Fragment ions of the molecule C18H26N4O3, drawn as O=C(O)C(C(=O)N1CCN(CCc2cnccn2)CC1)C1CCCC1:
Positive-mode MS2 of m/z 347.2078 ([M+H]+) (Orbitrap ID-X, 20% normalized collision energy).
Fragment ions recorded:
strong (>30%): 209.1651 193.1449
medium (5-30%): 347.2079 303.2184 253.1550 99.0917
